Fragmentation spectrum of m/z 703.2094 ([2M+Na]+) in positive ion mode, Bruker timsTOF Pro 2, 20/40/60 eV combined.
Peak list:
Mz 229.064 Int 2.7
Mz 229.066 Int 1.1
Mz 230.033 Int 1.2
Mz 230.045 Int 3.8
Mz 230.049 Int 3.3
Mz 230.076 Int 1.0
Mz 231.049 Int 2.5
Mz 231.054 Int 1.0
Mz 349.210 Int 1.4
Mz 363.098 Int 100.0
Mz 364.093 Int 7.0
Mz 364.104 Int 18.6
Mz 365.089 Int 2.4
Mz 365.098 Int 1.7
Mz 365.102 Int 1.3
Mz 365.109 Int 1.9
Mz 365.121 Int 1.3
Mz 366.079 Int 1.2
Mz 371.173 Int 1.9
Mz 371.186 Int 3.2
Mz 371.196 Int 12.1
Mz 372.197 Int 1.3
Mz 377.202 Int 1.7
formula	C15H20N2O5S
smiles	CS(=O)(=O)N1CCCC(C(=O)NC(C(=O)O)c2ccccc2)C1
name	(2R)-2-[(1-methanesulfonylpiperidin-3-yl)formamido]-2-phenylacetic acid
